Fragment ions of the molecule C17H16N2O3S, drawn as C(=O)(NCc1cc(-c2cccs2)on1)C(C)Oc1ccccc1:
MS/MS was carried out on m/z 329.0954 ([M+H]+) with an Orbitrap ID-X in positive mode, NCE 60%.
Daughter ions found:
51.0228,2 53.0384,5 56.0493,38 77.0383,16 91.0539,16 93.0695,56 95.0488,45 103.0539,10 105.0444,19 109.0103,4 110.9896,13 111.0260,4 121.0645,100 136.0213,8
